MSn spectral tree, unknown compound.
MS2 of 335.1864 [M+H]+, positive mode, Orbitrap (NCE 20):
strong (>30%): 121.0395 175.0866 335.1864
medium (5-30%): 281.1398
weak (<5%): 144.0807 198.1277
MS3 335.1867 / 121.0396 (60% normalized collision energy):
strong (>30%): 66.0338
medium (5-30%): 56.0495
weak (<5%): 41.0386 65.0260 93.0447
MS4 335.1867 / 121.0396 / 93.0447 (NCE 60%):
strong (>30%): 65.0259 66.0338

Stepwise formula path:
C20H23N4O+, minus C14H18N2 gives C6H5N2O+, minus CO gives C5H5N2+
FORMULA	C20H22N4O
SMILES	O=C(NCCc1c[nH]c2ccccc12)c1ccc(NCC2CC2)nc1
